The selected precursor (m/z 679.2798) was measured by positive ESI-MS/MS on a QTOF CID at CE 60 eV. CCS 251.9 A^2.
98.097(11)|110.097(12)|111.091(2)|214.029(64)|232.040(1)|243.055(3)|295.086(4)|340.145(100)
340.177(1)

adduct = [2M+H]+
formula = C14H21N5O3S
precursor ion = C28H43N10O6S2+
fragments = 110.097 C7H12N+; 98.097 C6H12N+
smiles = CN(C)C1C2CN(C(=O)c3cc4n(n3)CCN(C)S4(=O)=O)CC21
